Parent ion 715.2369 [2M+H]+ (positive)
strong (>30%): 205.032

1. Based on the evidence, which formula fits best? C18H19N3O3S
2. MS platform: Bruker timsTOF Pro 2
3. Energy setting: 60 eV
4. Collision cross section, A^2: 247.3
